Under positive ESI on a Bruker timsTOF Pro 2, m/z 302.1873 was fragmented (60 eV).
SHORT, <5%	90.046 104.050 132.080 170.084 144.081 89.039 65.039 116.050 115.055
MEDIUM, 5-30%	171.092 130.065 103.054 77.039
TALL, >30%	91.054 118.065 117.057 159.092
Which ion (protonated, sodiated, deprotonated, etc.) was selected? [M+H]+. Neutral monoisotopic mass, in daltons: 301.1790. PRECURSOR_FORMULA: C17H24N3O2+. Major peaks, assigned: 171.092 C11H11N2+; 159.092 C10H11N2+; 77.039 C6H5+. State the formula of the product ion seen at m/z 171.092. C11H11N2+. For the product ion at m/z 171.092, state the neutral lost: C6H13NO2. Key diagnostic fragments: 77.039 = phenyl. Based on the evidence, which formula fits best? C17H23N3O2. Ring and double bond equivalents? 8. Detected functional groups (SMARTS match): ester; methoxy; secondary amine; benzene ring; imidazole. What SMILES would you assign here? CCC(CNCc1cnc(C)n1-c1ccccc1)C(=O)OC.
